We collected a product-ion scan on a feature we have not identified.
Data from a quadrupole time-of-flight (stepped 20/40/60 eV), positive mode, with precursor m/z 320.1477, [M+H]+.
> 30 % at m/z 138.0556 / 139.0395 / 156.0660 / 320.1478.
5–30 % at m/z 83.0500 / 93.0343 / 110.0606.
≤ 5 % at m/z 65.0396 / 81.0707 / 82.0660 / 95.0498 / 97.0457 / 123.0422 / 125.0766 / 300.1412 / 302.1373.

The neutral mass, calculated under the [M+H]+ assumption, is 320.1477 - 1.0073 = 319.1404 Da.
Elemental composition C15H20F3NO3 (+2.8 ppm, RDBE 5), picked from 38 formulas within 10 ppm.
Major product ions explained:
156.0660 C7H10NO3+, loss of C8H11F3
139.0395 C7H7O3+, loss of C8H14F3N
110.0606 C6H8NO+, loss of C9H13F3O2
83.0500 C5H7O+, loss of C10H14F3NO2
81.0707 C6H9+, loss of C9H12F3NO3
Structural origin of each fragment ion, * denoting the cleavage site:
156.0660 *NC(=O)c1oc(CO)cc1C
139.0395 *C(=O)c1oc(CO)cc1C
83.0500 *c1cc(C)c(*)o1
81.0707 *C1CCCCC1*
All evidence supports C15H20F3NO3 with the connectivity Cc1cc(CO)oc1C(=O)NC1CCCCC1CC(F)(F)F.
Isomers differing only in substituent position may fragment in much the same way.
